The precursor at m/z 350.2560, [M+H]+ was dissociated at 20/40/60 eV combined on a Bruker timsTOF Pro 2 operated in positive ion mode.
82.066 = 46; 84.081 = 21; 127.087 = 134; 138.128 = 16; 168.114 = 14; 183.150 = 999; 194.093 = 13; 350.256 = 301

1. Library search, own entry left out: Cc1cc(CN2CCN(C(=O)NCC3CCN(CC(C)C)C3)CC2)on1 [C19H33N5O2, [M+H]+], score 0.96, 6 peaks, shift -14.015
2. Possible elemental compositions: C18H31N5O2 (+2.7 ppm), C18H39NOS2 (+4.1 ppm), C17H35NO6 (+6.5 ppm), C16H30F3N5 (+9.7 ppm); 11 CHNOPSFCl formulas within 10 ppm
3. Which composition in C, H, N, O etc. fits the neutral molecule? C18H31N5O2
4. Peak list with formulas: 183.150 C10H19N2O+; 127.087 C6H11N2O+; 82.066 C5H8N+
5. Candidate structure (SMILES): Cc1noc(C2CCN(C(=O)NCC3CCN(CC(C)C)C3)CC2)n1
